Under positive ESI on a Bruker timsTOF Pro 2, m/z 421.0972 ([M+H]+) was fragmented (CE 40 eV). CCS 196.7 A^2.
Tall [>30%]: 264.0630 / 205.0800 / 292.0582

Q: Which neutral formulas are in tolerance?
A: C19H18F2N4OS2 (+2.2 ppm), C13H23F2N2O7PS (-7.7 ppm), C9H19F6N6O2PS (-7.8 ppm), C15H21FN4O5S2 (-9.1 ppm), C20H21ClF4OS (-9.2 ppm); 270 CHNOPSFCl formulas within 10 ppm
Q: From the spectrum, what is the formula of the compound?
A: C19H18F2N4OS2
Q: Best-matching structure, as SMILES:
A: Nc1nc(SCC(=O)Nc2c(F)cccc2F)nc2sc3c(c12)CCCCC3
